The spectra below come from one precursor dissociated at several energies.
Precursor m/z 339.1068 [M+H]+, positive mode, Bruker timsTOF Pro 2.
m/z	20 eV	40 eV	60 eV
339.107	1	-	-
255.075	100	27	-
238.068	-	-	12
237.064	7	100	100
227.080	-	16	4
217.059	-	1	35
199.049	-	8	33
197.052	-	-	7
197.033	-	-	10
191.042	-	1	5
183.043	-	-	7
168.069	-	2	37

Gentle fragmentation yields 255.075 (C12H10F3N2O+) as the main ion, while stronger fragmentation makes 237.064 (C12H8F3N2+) the main ion.
Which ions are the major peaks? 255.075 C12H10F3N2O+, 237.064 C12H8F3N2+, 227.080 C11H10F3N2+, 199.049 C9H6F3N2+, 197.033 C9H4F3N2+. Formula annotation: C15H13F3N4O2. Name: 2-[(2R,4R)-4-hydroxy-2-(5-methyl-1,3,4-oxadiazol-2-yl)pyrrolidin-1-yl]-5-(trifluoromethyl)benzonitrile. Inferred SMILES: Cc1nnc(C2CC(O)CN2c2ccc(C(F)(F)F)cc2C#N)o1.
